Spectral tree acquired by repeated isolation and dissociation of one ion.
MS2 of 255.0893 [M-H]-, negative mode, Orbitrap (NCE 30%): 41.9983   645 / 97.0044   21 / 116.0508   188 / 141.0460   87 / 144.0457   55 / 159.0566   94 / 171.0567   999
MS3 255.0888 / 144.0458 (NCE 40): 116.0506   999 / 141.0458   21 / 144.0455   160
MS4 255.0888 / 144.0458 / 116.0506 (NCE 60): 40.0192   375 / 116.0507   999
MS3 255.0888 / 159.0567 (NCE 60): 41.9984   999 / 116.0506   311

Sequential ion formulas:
C13H11N4O2-, minus C4H5N3O gives C9H6NO-, minus CO gives C8H6N-
C13H11N4O2-, minus C4H4N2O gives C9H7N2O-
Anyone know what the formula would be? C13H12N4O2. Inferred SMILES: Cc1noc(CNC(=O)c2cc3ccccc3[nH]2)n1.
